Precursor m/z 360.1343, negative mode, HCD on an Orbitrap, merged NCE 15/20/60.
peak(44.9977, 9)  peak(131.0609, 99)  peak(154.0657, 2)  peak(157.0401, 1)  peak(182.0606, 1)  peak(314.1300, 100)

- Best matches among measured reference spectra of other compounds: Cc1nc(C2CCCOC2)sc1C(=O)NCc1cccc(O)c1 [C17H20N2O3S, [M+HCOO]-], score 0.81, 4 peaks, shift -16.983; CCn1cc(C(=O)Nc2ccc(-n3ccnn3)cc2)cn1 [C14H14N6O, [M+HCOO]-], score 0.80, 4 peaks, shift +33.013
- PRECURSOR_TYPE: [M+HCOO]-
- Formula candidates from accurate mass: C10H23FN3O5P (+0.5 ppm), C12H21N5O3S (-1.3 ppm), C20H17N3O (-3.4 ppm); 18 CHNOPSFCl formulas within 5 ppm
- Elemental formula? C20H17N3O
- Main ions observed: 314.1300 C20H16N3O-; 131.0609 C8H7N2-
- Structure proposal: c1ccc(NC(=O)CCc2ccc3ccccc3n2)c2[nH]ccc12
